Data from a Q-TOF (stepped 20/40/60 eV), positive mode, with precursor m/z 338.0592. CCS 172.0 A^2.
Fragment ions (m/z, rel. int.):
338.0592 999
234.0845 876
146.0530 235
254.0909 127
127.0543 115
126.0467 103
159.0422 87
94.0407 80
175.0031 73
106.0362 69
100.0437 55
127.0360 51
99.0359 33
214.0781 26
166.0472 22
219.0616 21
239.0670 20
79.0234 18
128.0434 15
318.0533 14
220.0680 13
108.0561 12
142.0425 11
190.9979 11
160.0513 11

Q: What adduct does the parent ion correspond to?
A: [M+H]+
Q: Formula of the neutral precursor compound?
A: C12H11F4N3O2S
Q: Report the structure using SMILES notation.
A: O=S(=O)(Nc1cn(C)nc1C(F)F)c1cc(F)c(C)cc1F
